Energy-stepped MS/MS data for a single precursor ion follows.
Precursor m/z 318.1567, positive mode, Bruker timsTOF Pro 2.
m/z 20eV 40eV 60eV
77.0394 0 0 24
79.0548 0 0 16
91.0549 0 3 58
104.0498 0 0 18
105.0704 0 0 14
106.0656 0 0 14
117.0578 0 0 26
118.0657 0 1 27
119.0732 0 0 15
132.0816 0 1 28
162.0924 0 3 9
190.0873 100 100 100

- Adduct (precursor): [M+H]+
- Best-fit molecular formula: C15H19N5O3
- Identify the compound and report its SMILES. CN(Cc1n[nH]c(=O)[nH]1)C(=O)c1ccc(N2CCOCC2)cc1
